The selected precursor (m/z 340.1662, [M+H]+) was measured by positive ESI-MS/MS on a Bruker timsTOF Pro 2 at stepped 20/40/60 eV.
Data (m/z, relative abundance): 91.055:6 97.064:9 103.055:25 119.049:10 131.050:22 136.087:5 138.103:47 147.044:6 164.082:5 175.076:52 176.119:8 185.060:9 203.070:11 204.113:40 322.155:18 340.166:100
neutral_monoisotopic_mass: 339.1583. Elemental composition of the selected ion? C19H22N3O3+. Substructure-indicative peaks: 91.055 = benzyl/tropylium. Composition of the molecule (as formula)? C19H21N3O3. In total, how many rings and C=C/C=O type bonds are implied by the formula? 11. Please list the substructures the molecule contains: amide, benzene ring, pyrazole. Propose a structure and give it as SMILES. Cc1c(C2CC2)n[nH]c1NC(=O)C1CC1c1ccc2c(c1)OCCO2.
